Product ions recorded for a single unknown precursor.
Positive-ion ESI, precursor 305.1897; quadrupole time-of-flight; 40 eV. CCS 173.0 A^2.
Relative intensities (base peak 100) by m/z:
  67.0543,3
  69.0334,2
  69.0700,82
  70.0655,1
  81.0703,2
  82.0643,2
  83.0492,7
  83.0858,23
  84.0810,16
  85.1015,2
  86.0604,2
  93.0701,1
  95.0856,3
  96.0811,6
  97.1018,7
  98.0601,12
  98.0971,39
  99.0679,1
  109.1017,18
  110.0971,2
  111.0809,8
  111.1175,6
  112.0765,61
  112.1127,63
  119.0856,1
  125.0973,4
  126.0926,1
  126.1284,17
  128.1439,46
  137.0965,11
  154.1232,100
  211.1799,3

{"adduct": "[M+H]+", "precursor_ion": "C14H29N2O3S+", "formula": "C14H28N2O3S", "groups": "urea; piperidine", "smiles": "C(C)(CS(=O)(=O)CC)NC(=O)N1CCC(C(C)C)CC1", "name": "N-[1-(ethanesulfonyl)propan-2-yl]-4-(propan-2-yl)piperidine-1-carboxamide"}
